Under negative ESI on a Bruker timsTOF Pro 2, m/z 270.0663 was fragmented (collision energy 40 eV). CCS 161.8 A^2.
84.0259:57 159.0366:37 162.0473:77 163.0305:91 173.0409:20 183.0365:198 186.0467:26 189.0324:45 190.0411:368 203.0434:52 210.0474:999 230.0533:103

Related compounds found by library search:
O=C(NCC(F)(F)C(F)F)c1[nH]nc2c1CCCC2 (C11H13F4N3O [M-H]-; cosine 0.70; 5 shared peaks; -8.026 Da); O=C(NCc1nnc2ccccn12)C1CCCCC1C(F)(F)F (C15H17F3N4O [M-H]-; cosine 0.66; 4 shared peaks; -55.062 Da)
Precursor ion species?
[M-H]-
Write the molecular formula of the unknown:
C12H9F4N3
Ion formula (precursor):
C12H8F4N3-
Give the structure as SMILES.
Fc1ccc2ncnc(NC3CC3C(F)(F)F)c2c1
Name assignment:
6-fluoro-N-[(1R,2R)-2-(trifluoromethyl)cyclopropyl]quinazolin-4-amine
